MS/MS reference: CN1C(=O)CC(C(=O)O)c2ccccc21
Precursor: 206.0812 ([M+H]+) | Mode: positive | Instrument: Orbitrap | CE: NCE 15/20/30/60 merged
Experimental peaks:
strong (>30%): 206.0811 160.0756
medium (5-30%): 145.0521 132.0806 118.0649 117.0571 115.0540 91.0539
